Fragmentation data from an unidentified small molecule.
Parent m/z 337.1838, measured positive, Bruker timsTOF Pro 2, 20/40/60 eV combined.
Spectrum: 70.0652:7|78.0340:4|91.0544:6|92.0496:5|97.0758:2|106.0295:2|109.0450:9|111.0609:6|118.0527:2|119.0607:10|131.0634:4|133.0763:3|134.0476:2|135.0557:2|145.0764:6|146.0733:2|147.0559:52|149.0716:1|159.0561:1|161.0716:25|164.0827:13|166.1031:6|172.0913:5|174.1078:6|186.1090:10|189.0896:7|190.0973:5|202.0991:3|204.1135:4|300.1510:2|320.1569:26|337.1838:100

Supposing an [M+H]+ ion, M works out to 337.1838 - 1.0073 = 336.1765 Da.
Formula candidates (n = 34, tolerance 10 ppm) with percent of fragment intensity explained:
C17H22F2N4O +1.1 ppm, 96%
C12H20N10O2 -1.6 ppm, 89%
C12H25FN6O2S +6.4 ppm, 50%
C16H24N4O4 -9.6 ppm, 69%
C15H24N6OS +9.8 ppm, 75%
Alternative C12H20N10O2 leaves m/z 109.0450 unexplained; C17H22F2N4O annotates it as C7H6F+.
Record: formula C17H22F2N4O; mass accuracy +1.1 ppm; RDBE 8; chosen by fragment support.
Annotated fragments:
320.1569 C17H20F2N3O+, loss of ammonia (H3N)
186.1090 C10H14F2N+, loss of C7H9N3O
164.0827 C8H10N3O+, loss of C9H13F2N
161.0716 C9H9N2O+, loss of C8H14F2N2
147.0559 C8H7N2O+, loss of C9H16F2N2
119.0607 C7H7N2+, loss of C10H16F2N2O
109.0450 C7H6F+, loss of C10H17FN4O
Bond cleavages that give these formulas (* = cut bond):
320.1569 *C(=O)c1cccnc1N1CCN(CC2CC3C(C2)C3(F)F)CC1
The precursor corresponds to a C17H22F2N4O species with structure NC(=O)c1cccnc1N1CCN(CC2CC3C(C2)C3(F)F)CC1.
